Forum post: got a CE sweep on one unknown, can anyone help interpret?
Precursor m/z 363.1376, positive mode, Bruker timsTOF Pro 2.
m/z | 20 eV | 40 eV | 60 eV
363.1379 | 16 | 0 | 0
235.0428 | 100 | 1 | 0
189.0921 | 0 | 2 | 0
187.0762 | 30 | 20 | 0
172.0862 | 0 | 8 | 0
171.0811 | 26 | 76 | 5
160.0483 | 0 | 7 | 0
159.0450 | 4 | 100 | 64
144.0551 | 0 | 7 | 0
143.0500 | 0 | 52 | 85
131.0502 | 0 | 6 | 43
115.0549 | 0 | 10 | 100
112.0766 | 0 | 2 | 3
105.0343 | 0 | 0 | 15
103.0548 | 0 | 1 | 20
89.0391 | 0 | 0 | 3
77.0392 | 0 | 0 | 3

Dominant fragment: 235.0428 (C12H11O3S+) at low energy, 115.0549 (C9H7+) at high energy.
1. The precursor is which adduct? [M+H]+
2. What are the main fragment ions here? 235.0428 C12H11O3S+; 171.0811 C12H11O+; 143.0500 C10H7O+; 115.0549 C9H7+
3. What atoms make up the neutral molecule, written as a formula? C18H22N2O4S
4. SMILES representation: CCOc1ccc(S(=O)(=O)NC2CCN(C)C(=O)C2)c2ccccc12
